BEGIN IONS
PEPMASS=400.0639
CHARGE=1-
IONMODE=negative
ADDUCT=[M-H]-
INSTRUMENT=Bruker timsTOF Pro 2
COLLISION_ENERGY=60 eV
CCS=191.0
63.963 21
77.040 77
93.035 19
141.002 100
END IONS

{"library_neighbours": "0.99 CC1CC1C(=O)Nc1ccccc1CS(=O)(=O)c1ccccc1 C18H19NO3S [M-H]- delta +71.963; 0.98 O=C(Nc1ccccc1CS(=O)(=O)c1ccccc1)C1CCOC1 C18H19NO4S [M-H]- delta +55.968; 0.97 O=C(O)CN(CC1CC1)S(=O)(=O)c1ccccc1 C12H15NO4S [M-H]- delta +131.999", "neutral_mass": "401.0709", "formula": "C18H15F4NO3S", "smiles": "O=C(NC1CC(S(=O)(=O)c2ccccc2)C1)c1ccc(F)c(C(F)(F)F)c1"}
